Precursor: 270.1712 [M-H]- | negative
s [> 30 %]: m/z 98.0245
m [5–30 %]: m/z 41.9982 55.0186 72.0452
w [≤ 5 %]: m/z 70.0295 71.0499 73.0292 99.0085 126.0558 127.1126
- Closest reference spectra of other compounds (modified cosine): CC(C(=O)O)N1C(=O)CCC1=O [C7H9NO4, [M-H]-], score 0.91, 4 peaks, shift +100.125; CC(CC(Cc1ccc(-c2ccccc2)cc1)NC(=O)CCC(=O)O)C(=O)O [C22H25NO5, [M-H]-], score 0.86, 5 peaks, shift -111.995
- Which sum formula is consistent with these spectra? C14H25NO4
- MS2 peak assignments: 98.0245 C4H4NO2-; 72.0452 C3H6NO-; 41.9982 CNO-
- Seeing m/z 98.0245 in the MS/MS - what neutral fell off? C10H20O2
- Which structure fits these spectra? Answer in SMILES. CCCCCCCC(=O)C(C)NC(=O)CCC(=O)O
- Best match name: 4-oxo-4-(3-oxodecan-2-ylamino)butanoic acid
- MS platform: Orbitrap ID-X
- Which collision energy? 60% (normalized)
